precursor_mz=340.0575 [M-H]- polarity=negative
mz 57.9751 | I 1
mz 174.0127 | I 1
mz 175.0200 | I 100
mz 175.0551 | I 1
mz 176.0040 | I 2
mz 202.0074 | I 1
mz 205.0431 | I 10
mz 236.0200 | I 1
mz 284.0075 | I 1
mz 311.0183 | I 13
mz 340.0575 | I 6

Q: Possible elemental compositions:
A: C14H13F2N3O3S (+0.6 ppm), C11H18Cl2FN5S (+1.1 ppm), C12H15F3NO5P (+2.3 ppm), C17H15N3OS2 (-2.6 ppm); 51 CHNOPSFCl formulas within 5 ppm
Q: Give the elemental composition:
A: C17H15N3OS2
Q: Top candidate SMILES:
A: CCSc1ccc(C(=O)Nc2nc(-c3cccnc3)cs2)cc1
Q: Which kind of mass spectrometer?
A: Orbitrap ID-X
Q: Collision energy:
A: NCE 45%
